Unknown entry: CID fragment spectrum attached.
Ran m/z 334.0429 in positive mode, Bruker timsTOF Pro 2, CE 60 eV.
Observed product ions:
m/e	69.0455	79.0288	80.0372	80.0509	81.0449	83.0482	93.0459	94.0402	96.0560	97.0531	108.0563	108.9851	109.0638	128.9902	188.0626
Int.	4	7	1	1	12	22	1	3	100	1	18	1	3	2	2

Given [M+H]+, one obtains M = 334.0429 - 1.0073 = 333.0356 Da.
Got 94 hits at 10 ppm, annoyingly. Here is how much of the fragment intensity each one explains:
C13H11N5O2S2 +0.6 ppm, 100%
C10H7ClF3N7O +1.1 ppm, 100%
C9H7F3N7O2P +1.6 ppm, 100%
C12H13ClFN3O3S +1.8 ppm, 100%
In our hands C12H13ClFN3O3S and C13H11N5O2S2 covered the product ions equally; we went with C12H13ClFN3O3S (+1.8 ppm, RDBE 7).
Assigned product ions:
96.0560 C4H6N3+, loss of C8H8ClFO3S
81.0449 C4H5N2+, loss of C8H9ClFNO3S
79.0288 C4H3N2+, loss of C8H11ClFNO3S
69.0455 C3H5N2+, loss of C9H9ClFNO3S
Each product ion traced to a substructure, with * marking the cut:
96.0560 *Cn1ccc(N*)n1
81.0449 *Cn1ccc(*)n1
79.0288 *Cn1ccc(*)n1
69.0455 *c1ccn(*)n1
This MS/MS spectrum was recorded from COCCn1ccc(NS(=O)(=O)c2cc(F)ccc2Cl)n1, which has the formula C12H13ClFN3O3S.
